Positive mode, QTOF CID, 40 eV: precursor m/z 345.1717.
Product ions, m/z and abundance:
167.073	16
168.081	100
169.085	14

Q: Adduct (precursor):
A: [M+H]+
Q: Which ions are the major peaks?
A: 168.081 C12H10N+; 167.073 C12H9N+
Q: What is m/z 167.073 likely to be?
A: C12H9N+
Q: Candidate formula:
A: C21H20N4O
Q: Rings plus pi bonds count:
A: 14
Q: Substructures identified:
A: lactam; benzene ring; pyridine
Q: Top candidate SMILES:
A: O=C1CCCN1c1ccc(NC(c2ccccc2)c2ccccn2)nc1
